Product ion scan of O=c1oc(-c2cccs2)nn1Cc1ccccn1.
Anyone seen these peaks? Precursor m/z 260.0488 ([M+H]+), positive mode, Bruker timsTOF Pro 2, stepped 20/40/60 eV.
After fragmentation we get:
HIGH (over 30%)	78.0342, 107.0612, 216.0597
MID (5 to 30%)	80.0499, 93.0578, 105.0454, 132.0568, 133.0405, 137.0179, 188.0535, 260.0491
